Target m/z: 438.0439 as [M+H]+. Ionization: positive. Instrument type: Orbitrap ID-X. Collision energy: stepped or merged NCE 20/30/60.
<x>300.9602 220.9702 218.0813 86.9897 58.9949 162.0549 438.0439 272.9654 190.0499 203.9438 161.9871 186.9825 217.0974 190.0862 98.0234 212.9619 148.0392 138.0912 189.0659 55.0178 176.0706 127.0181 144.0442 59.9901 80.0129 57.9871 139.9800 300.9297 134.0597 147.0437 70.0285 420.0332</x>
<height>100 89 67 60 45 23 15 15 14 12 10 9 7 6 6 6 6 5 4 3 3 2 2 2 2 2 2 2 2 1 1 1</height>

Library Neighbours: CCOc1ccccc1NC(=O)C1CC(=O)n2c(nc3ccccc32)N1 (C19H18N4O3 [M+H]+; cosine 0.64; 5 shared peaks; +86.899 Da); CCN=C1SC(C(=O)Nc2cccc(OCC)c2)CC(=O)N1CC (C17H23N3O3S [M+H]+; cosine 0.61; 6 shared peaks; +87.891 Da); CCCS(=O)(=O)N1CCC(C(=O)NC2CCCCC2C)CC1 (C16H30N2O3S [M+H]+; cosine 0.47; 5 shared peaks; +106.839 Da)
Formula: C19H17Cl2N3O3S
Precursor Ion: C19H18Cl2N3O3S+
Fragments: 300.9602 C11H7Cl2N2O2S+, 220.9702 C7H7Cl2N2S+, 218.0813 C12H12NO3+, 86.9897 C3H3OS+, 58.9949 C2H3S+
Smiles: CCOc1ccc(NC(=O)C2CC(=O)N=C(Nc3ccc(Cl)c(Cl)c3)S2)cc1
